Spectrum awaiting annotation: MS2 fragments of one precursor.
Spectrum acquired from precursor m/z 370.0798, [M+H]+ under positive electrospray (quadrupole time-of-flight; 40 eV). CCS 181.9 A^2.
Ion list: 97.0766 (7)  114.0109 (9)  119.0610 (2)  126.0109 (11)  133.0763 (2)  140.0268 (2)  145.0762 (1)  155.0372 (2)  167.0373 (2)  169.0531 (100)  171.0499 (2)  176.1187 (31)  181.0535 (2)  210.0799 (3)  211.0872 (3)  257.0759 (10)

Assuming [M+H]+, subtracting the adduct gives 370.0798 - 1.0073 = 369.0725 Da for the neutral.
140 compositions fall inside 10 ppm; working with C16H17ClFN3O2S (+3.0 ppm; RDBE 9).
Here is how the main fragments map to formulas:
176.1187 C10H14N3+, loss of C6H4ClFO2S
169.0531 C8H10ClN2+, loss of C8H8FNO2S
126.0109 C6H5ClN+, loss of C10H13FN2O2S
114.0109 C5H5ClN+, loss of C11H13FN2O2S
97.0766 C5H9N2+, loss of C11H9ClFNO2S
Structural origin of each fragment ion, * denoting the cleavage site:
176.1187 *c1cnccc1CN1CCN(*)CC1
126.0109 *Cc1ccncc1Cl
114.0109 *c1ccncc1Cl
97.0766 *CN1CCN(*)CC1
Record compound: 1-[(3-chloropyridin-4-yl)methyl]-4-(2-fluorobenzenesulfonyl)piperazine [C16H17ClFN3O2S] c1ccc(F)c(S(=O)(=O)N2CCN(Cc3ccncc3Cl)CC2)c1
